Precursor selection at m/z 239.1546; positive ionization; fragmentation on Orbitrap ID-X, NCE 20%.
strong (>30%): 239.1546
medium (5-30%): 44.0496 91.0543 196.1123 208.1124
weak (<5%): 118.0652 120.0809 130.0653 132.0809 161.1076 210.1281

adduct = [M+H]+
formula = C16H18N2
class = 4-phenyltetrahydroisoquinolines
smiles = CN1Cc2c(N)cccc2C(c2ccccc2)C1
name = Nomifensine
